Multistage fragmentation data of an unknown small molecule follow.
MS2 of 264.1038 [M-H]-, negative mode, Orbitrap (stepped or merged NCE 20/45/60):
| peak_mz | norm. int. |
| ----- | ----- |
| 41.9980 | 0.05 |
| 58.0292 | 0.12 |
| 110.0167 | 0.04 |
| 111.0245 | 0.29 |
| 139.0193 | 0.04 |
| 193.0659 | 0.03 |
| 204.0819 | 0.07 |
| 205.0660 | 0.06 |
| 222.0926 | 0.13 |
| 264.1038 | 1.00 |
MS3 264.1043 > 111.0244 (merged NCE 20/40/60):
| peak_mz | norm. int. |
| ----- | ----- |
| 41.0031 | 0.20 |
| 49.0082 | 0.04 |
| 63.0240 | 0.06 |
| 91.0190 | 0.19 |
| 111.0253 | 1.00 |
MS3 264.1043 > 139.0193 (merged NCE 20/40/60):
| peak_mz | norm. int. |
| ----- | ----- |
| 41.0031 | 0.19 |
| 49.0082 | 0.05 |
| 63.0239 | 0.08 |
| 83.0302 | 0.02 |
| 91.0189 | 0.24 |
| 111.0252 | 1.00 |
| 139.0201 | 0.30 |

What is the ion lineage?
C14H15FNO3- -(C5H12FNO3)-> C9H3-
FORMULA	C14H16FNO3
SMILES	CC(=O)N1CCC(C(=O)c2cc(F)ccc2O)CC1
